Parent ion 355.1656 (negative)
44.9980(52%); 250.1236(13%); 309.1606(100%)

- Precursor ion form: [M+HCOO]-
- Which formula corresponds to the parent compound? C19H22N2O2
- In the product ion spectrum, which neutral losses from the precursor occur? CH2O2 (formic acid from the adduct) to 309.1606
- Best-matching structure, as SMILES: CC(=O)NC(Cc1ccccc1)C(=O)NC(C)c1ccccc1
- MS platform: Orbitrap ID-X
- Collision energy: 15% (normalized)
